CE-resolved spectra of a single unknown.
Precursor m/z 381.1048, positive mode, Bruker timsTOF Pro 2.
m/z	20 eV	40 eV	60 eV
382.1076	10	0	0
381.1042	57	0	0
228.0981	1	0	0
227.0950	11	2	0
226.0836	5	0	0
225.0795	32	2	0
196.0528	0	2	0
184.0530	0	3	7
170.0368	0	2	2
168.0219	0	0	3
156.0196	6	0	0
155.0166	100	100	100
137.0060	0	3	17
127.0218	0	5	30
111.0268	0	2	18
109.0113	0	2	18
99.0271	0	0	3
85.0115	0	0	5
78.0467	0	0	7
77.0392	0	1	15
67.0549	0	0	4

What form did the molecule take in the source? [M+H]+
Formula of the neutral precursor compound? C18H21ClN2O3S
Translate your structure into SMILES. N1(Cc2cc(C(=O)O)sc2C)CCN(c2cc(OC)ccc2Cl)CC1
